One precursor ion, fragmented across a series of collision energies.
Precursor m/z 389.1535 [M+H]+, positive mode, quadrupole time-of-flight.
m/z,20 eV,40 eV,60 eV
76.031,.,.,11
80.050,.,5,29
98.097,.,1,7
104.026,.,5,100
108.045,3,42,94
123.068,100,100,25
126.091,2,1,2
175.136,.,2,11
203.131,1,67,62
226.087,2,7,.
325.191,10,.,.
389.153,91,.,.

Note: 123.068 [C7H9NO+] is the top peak at low CE, replaced by 104.026 [C7H4O+] once the energy is high.
Q: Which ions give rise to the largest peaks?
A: 203.131 C13H17NO+, 175.136 C12H17N+, 123.068 C7H9NO+, 108.045 C6H6NO+, 104.026 C7H4O+, 80.050 C5H6N+, 76.031 C6H4+
Q: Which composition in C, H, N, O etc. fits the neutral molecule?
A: C20H24N2O4S
Q: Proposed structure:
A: N1(C(=O)c2ccc(S(=O)(=O)Nc3ccccc3OC)cc2)CCCCCC1
